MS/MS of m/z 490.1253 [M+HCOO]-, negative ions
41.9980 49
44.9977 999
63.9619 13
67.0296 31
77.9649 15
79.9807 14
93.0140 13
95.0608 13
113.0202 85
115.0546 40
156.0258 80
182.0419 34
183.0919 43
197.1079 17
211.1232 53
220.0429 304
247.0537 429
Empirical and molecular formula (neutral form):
C22H21F2N3O3S
Substance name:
(3,5-DIFLUOROPHENYL)[4-(4-METHYL-1,1-DIOXIDO-5-PHENYL-3-ISOTHIAZOLYL)-1,4-DIAZEPAN-1-YL]METHANONE
Which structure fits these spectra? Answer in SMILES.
CC1=C(c2ccccc2)S(=O)(=O)N=C1N1CCCN(C(=O)c2cc(F)cc(F)c2)CC1
Which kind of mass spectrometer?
Orbitrap ID-X
Which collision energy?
60% (normalized)
